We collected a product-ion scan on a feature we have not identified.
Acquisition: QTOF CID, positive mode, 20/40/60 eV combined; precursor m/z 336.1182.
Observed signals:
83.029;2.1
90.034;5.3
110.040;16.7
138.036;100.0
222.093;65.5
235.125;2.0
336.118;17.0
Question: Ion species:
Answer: [M+H]+
Question: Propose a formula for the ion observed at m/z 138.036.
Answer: C7H5FNO+
Question: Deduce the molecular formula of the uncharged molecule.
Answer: C16H18FN3O2S
Question: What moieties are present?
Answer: amide, benzene ring, thiazole, aryl fluoride
Question: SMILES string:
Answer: CC(C)CC(=O)Nc1ccc(C(=O)N(C)c2nccs2)cc1F
